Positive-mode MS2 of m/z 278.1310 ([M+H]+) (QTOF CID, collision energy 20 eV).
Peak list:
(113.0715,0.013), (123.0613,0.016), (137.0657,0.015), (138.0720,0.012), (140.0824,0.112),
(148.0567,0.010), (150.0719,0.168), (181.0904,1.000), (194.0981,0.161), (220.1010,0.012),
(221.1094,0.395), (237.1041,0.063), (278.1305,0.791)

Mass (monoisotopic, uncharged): 277.1227
Molecular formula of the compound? C14H16FN3O2
Identify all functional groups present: tertiary amine, benzene ring, morpholine, aryl fluoride
Structure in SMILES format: Cc1nonc1CN1CCOC(c2ccc(F)cc2)C1
Name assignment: 2-(4-fluorophenyl)-4-[(4-methyl-1,2,5-oxadiazol-3-yl)methyl]morpholine
